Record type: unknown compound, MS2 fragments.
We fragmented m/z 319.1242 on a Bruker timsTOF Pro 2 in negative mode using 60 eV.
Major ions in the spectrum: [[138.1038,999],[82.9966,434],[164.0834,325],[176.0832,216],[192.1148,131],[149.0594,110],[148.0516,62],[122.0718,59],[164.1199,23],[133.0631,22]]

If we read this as [M-H]-, the neutral should be 319.1242 + 1.0073 = 320.1315 Da.
Mass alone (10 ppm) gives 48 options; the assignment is C15H20N4O2S, error +2.4 ppm, RDBE 8.
Fragment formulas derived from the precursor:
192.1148 C10H14N3O-, loss of C5H5NOS
176.0832 C9H10N3O-, loss of C6H9NOS
164.0834 C8H10N3O-, loss of C7H9NOS
138.1038 C7H12N3-, loss of C8H7NO2S
82.9966 C4H3S-, loss of C11H16N4O2
Rough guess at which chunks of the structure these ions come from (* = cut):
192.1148 *C(C)C(=O)Nc1cc(C(C)(C)C)n[nH]1
164.0834 *C(=O)Nc1cc(C(C)(C)C)n[nH]1
138.1038 *Nc1cc(C(C)(C)C)n[nH]1
82.9966 *c1cccs1
Output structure CC(NC(=O)c1cccs1)C(=O)Nc1cc(C(C)(C)C)n[nH]1, formula C15H20N4O2S.
